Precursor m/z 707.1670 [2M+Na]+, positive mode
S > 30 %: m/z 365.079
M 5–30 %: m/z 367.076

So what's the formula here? C17H15ClN4O2. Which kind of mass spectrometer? Bruker timsTOF Pro 2. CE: 20 eV. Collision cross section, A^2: 254.4.
